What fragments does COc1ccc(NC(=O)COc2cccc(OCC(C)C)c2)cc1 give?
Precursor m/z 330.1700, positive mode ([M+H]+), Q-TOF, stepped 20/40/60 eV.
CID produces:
M/Z	RelativeIntensity	Ion
330.170	24.0	C19H24NO4+
274.108	22.6	C15H16NO4+
179.107	23.0	C11H15O2+
167.107	10.1	C10H15O2+
164.071	14.8	C9H10NO2+
136.076	100.0	C8H10NO+
124.076	12.4	C7H10NO+
123.044	33.0	C7H7O2+
121.063	52.6
111.044	21.2	C6H7O2+
93.034	21.1	C6H5O+
77.039	9.5	C6H5+
